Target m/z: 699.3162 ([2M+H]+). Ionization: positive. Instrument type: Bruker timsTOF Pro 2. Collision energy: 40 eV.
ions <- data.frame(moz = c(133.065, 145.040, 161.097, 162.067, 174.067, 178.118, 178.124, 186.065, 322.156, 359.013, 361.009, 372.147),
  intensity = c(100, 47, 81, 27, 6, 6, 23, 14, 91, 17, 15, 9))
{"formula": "C19H19N5O2", "groups": "amide; benzene ring", "smiles": "CCOc1ccc2c(c1)CN(C(=O)c1ccccc1-n1cnnn1)CC2"}
